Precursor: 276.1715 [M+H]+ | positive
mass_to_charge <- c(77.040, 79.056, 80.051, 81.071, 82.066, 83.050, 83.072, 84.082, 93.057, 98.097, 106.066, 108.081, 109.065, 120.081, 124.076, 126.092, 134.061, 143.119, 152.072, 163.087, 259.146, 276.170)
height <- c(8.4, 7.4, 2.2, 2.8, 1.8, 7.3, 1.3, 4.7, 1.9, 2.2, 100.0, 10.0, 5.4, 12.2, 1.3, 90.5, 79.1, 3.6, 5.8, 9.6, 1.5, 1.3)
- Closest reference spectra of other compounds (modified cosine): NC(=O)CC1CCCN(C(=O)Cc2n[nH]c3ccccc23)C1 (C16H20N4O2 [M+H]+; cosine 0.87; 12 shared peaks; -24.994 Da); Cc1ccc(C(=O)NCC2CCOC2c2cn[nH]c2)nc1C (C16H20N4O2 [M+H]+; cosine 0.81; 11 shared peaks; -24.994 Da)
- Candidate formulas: C12H22FN3O3 (-1.1 ppm), C15H21N3O2 (+3.1 ppm), C14H26ClNO2 (-3.6 ppm), C10H21F4N3O (+7.8 ppm); 9 CHNOPSFCl formulas within 10 ppm
- Elemental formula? C15H21N3O2
- Ion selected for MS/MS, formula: C15H22N3O2+
- Loss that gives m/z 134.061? C7H14N2O
- Equivalents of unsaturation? 7
- Substructure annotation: amide, pyridine, piperidine
- Tentative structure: C1CC(CC(N)=O)CN(C(=O)Cc2cnccc2C)C1
- MS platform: Bruker timsTOF Pro 2
- Collision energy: 40 eV
- CCS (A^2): 163.4
